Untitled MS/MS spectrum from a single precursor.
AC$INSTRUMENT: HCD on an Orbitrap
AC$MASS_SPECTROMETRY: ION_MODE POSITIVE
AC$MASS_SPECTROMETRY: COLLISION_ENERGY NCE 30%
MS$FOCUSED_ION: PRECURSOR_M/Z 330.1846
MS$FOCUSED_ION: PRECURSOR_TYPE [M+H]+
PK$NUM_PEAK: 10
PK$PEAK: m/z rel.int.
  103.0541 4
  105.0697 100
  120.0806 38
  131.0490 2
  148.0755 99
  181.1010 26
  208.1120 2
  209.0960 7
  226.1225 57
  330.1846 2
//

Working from [M+H]+: M = 330.1846 - 1.0073 = 329.1773 Da.
Formula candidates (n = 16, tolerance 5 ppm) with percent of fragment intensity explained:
C15H27N3O3S 0.0 ppm, 72%
C13H21F2N7O -0.7 ppm, 100%
C23H23NO -1.9 ppm, 100%
C16H20FN7 +2.7 ppm, 51%
C15H25ClFN5 -2.8 ppm, 61%
Tie-break: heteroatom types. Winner C23H23NO (-1.9 ppm, RDBE 13); runner-up C13H21F2N7O needs more element kinds.
Fragment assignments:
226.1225 C15H16NO+, loss of C8H8
181.1010 C14H13+, loss of C9H11NO
148.0755 C9H10NO+, loss of C14H14
120.0806 C8H10N+, loss of C15H14O
105.0697 C8H9+, loss of C15H15NO
Give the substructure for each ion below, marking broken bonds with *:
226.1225 *NC(=O)C(C)(c1ccccc1)c1ccccc1
181.1010 *C(C)(c1ccccc1)c1ccccc1
148.0755 *C(=O)NC(C)c1ccccc1
120.0806 *NC(C)c1ccccc1
Verdict: CC(NC(=O)C(C)(c1ccccc1)c1ccccc1)c1ccccc1 (formula C23H23NO).
